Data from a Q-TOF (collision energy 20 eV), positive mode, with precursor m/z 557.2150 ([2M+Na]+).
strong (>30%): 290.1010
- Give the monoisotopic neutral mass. 267.1120
- Proposed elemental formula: C14H13N5O
- Calculated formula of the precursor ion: C28H26N10NaO2+
- For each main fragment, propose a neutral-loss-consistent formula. 290.1010 C14H13N5NaO+
